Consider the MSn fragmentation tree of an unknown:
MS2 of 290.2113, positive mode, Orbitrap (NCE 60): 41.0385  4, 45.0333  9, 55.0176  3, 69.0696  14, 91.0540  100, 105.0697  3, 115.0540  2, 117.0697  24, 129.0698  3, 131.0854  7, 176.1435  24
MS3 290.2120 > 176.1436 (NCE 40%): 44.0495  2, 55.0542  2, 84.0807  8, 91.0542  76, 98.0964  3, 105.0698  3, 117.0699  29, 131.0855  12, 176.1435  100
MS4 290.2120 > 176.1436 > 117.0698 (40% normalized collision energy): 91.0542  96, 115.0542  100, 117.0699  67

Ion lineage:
C18H28NO2+ -(C6H10O2)-> C12H18N+ -(C3H9N)-> C9H9+
Q: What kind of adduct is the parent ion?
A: [M+H]+
Q: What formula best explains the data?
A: C18H27NO2
Q: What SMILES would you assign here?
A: CC(C)C(O)CC(=O)N1CCC(Cc2ccccc2)CC1
